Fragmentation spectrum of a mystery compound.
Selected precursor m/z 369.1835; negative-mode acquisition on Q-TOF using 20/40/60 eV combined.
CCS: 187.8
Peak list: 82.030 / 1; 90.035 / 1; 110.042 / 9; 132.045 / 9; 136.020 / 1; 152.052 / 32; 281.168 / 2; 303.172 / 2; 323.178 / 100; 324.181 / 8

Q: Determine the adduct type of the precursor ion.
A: [M+HCOO]-
Q: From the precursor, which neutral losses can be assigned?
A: CH2O2 (formic acid from the adduct) to 323.178
Q: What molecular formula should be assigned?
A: C17H25FN2O3
Q: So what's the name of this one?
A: 5-acetamido-2-fluoro-N-(2-hydroxy-2,5-dimethylhexyl)benzamide
Q: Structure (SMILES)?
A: CC(=O)Nc1ccc(F)c(C(=O)NCC(C)(O)CCC(C)C)c1
